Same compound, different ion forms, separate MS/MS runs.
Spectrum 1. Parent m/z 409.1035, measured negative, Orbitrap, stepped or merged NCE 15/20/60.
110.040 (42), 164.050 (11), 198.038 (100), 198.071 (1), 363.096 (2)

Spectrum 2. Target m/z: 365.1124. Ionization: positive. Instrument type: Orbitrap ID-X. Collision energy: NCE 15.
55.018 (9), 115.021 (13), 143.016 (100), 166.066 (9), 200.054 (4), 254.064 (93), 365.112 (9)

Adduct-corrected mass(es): 364.1053 from 409.1035 as [M+HCOO]-, 364.1051 from 365.1124 as [M+H]+.
Q: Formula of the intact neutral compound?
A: C18H18F2N2O2S
Q: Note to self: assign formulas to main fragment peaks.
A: from the [M+H]+ precursor, 254.064 C12H13FNO2S+; 166.066 C9H9FNO+; 143.016 C6H7O2S+; 115.021 C5H7OS+; 55.018 C3H3O+
Q: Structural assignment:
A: c1ccc(F)cc1NC(=O)CCSCCC(=O)Nc1cccc(F)c1
Q: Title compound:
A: 3-{[3-(3-fluoroanilino)-3-oxopropyl]sulfanyl}-N-(3-fluorophenyl)propanamide
